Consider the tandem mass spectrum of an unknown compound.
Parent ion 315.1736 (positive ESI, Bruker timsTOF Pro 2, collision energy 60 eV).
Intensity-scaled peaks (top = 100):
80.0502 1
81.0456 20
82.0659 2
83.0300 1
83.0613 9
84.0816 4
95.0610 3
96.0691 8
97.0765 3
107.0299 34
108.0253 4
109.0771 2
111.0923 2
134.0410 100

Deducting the [M+H]+ adduct from the precursor gives 315.1736 - 1.0073 = 314.1663 Da.
There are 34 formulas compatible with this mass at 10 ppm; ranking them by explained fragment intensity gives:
C13H20F2N6O -1.1 ppm, 100%
C16H19FN6 +2.5 ppm, 100%
C13H23FN6S -8.2 ppm, 100%
Result: C16H19FN6 (+2.5 ppm, RDBE 10). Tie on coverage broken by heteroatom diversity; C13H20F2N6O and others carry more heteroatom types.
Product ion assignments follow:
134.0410 C8H5FN+, loss of C8H15N5
107.0299 C7H4F+, loss of C9H16N6
84.0816 C5H10N+, loss of C11H10FN5
83.0613 C4H7N2+, loss of C12H13FN4
81.0456 C4H5N2+, loss of C12H15FN4
Each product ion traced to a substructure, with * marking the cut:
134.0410 *Cc1ccc(C#N)cc1F
107.0299 *Cc1ccc(*)cc1F
Record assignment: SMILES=CN(C)C1CN(Cc2ccc(C#N)cc2F)CC1n1ccnn1; formula=C16H19FN6
